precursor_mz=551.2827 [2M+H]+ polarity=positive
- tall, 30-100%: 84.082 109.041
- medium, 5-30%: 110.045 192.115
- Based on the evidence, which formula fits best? C13H17N5O2
- Determine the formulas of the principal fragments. 109.041 C5H5N2O+, 84.082 C5H10N+
- What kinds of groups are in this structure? amide, pyrazole
- What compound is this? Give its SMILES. Cc1c[nH]nc1C(=O)NC1CCCC1Oc1cn[nH]c1
- Instrument: Bruker timsTOF Pro 2
- Which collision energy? 60 eV
- CCS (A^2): 222.8
